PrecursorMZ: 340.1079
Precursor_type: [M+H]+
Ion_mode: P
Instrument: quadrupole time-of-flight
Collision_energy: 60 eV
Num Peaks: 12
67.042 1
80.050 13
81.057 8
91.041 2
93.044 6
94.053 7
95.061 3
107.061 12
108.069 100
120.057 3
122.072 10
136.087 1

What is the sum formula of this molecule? C13H17N5O4S. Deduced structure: CN(C)c1ncccc1NS(=O)(=O)c1cn(C)c(=O)n(C)c1=O.
